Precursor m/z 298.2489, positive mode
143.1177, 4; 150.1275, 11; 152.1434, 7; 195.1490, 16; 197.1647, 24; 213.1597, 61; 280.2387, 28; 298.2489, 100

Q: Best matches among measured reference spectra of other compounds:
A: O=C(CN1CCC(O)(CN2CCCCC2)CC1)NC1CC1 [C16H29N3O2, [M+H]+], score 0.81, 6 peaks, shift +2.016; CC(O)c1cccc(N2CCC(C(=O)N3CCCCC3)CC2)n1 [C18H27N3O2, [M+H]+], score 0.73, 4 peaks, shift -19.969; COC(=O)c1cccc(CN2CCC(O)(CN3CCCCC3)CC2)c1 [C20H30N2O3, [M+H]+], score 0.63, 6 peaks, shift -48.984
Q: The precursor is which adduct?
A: [M+H]+
Q: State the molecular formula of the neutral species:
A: C16H31N3O2
Q: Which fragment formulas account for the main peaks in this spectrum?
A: 280.2387 C16H30N3O+, 213.1597 C11H21N2O2+, 197.1647 C11H21N2O+, 195.1490 C11H19N2O+, 150.1275 C10H16N+
Q: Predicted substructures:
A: amide, alcohol, tertiary amine, piperidine
Q: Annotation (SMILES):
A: CC(C)NC(=O)CN1CCC(O)(CN2CCCCC2)CC1
Q: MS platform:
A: Orbitrap ID-X
Q: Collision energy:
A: NCE 20%
